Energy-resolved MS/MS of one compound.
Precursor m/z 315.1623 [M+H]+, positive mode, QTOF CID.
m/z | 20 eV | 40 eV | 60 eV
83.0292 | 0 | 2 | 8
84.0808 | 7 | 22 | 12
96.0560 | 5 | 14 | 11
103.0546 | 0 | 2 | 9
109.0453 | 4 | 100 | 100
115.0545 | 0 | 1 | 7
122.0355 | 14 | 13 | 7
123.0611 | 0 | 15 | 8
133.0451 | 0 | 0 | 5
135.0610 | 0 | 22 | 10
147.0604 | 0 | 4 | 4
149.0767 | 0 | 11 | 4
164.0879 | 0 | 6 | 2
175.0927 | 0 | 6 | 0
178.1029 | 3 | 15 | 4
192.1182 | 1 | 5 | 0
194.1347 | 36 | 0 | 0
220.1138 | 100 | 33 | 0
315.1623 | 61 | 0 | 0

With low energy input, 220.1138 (C13H15FNO+) is the prominent product ion; with high energy input, 109.0453 (C7H6F+) is.
Question: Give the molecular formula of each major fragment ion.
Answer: 220.1138 C13H15FNO+, 194.1347 C12H17FN+, 178.1029 C11H13FN+, 149.0767 C10H10F+, 135.0610 C9H8F+, 123.0611 C8H8F+, 122.0355 C5H4N3O+, 109.0453 C7H6F+
Question: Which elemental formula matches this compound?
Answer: C17H19FN4O
Question: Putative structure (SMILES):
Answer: CC1(Cc2ccc(F)cc2)CCCN1C(=O)Nc1ccnnc1
